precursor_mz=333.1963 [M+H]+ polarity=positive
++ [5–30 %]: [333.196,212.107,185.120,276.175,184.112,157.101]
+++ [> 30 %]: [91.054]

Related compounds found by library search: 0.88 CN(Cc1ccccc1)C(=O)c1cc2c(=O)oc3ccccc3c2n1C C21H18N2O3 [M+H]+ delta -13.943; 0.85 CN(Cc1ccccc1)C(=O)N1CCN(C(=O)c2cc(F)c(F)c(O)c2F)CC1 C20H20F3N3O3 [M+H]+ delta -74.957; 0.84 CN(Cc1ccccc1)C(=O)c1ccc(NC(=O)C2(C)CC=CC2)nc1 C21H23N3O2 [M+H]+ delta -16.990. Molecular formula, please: C22H24N2O. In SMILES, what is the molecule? Cc1ccc(-c2cc(C(=O)N(C)Cc3ccccc3)c(C)[nH]2)cc1C. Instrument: Orbitrap ID-X. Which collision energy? NCE 20/30/60 merged.
